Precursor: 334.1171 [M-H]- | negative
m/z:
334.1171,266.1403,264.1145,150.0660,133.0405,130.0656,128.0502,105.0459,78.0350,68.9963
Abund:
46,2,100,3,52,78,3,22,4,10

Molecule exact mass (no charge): 335.1245. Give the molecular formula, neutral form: C17H16F3N3O. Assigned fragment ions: 264.1145 C16H14N3O-; 133.0405 C7H5N2O-; 130.0656 C9H8N-. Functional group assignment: urea, benzene ring, pyridine, trifluoromethyl. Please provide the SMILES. O=C(NCc1cccnc1)NC1(C(F)(F)F)CCc2ccccc21. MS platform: Bruker timsTOF Pro 2. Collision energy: stepped 20/40/60 eV. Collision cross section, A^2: 172.5.
